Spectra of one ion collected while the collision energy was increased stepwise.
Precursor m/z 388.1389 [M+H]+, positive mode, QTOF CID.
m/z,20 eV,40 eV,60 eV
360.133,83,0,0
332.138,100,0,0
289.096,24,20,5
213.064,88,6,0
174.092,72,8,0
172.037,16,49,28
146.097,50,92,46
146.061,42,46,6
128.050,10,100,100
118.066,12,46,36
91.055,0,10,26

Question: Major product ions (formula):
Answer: 174.092 C11H12NO+; 146.097 C10H12N+; 146.061 C9H8NO+; 118.066 C8H8N+
Question: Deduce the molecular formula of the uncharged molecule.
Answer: C19H16F3N5O
Question: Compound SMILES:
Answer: CC(C(=O)N1CCc2ccccc21)n1nnc(-c2cccc(C(F)(F)F)c2)n1
Question: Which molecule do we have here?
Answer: 1-(2,3-dihydro-1H-indol-1-yl)-2-{5-[3-(trifluoromethyl)phenyl]-2H-1,2,3,4-tetrazol-2-yl}propan-1-one
